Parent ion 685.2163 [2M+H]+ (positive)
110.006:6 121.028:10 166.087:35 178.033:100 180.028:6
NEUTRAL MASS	342.1038
FORMULA	C18H18N2O3S
FRAGMENTS	178.033 C9H8NOS+, 166.087 C9H12NO2+, 121.028 C7H5O2+
GROUPS	amide; benzene ring; thiophene
SMILES	Cc1oc(-c2ccsc2)nc1COc1ccc(C(=O)N(C)C)cc1
INSTRUMENT	Bruker timsTOF Pro 2
COLLISION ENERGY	60 eV
CCS	247.9
